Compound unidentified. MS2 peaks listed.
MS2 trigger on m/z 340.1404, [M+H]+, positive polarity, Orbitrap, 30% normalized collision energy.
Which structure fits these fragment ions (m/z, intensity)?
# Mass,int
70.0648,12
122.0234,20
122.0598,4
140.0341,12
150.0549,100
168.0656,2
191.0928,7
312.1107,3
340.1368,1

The [M+H]+ assignment implies a neutral mass of 340.1404 - 1.0073 = 339.1331 Da.
5 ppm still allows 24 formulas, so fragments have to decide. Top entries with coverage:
C17H17N5O3 0.0 ppm, 100%
C14H18FN5O4 -3.4 ppm, 100%
C15H22N3O4P -4.9 ppm, 95%
Result: C17H17N5O3 (0.0 ppm, RDBE 12). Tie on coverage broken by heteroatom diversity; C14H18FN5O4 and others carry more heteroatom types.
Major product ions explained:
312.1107 C15H14N5O3+, loss of ethylene (C2H4)
191.0928 C9H11N4O+, loss of C8H7NO2
150.0549 C8H8NO2+, loss of C9H10N4O
122.0598 C7H8NO+, loss of C10H10N4O2
122.0234 C6H4NO2+, loss of C11H14N4O
70.0648 C4H8N+, loss of C13H10N4O3; pyrrolinium (proline/pyrrolidine immonium)
Likely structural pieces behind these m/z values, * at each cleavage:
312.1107 *Oc1ncccc1C(=O)N1CCC(Oc2nccnc2C#N)C1
191.0928 *N1CCC(Oc2nccnc2C#N)C1
150.0549 *C(=O)c1cccnc1OCC
122.0598 *c1cccnc1OCC
Formula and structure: C17H17N5O3; CCOc1ncccc1C(=O)N1CCC(Oc2nccnc2C#N)C1
